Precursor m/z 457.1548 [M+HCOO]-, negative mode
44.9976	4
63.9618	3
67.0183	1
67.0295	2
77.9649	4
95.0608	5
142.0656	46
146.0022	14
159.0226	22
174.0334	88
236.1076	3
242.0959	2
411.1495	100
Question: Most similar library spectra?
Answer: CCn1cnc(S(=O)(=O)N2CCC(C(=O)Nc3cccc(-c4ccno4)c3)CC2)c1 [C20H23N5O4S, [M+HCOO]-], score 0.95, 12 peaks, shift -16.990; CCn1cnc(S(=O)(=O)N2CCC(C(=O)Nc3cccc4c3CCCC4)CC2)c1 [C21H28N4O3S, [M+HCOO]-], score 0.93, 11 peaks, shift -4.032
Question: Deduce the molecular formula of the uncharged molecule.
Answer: C21H24N4O3S
Question: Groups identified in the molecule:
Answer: amide, sulfonamide, benzene ring, piperidine, imidazole
Question: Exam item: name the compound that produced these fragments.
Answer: 1-[(1-ETHYL-1H-IMIDAZOL-4-YL)SULFONYL]-N-(NAPHTHALEN-1-YL)PIPERIDINE-4-CARBOXAMIDE
Question: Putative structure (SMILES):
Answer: c1nc(S(=O)(=O)N2CCC(C(=O)Nc3cccc4ccccc34)CC2)cn1CC
Question: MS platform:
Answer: Orbitrap ID-X, MSn scans merged into one pseudo-MS2
Question: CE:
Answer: stepped or merged NCE 15/20/40/60
